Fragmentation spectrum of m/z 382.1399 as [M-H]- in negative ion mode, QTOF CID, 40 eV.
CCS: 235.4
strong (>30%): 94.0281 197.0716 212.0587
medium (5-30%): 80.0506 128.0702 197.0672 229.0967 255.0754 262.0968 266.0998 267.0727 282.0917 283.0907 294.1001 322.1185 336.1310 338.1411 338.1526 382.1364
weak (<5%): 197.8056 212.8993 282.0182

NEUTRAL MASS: 383.1481
FORMULA: C20H21N3O5
RDBE: 12
GROUPS: carboxylic acid, amide, methoxy, benzene ring, pyridine, piperidine
SMILES: C1CC(C(=O)O)CCN1C(=O)c1ccc(NC(=O)c2cc(OC)ccn2)cc1
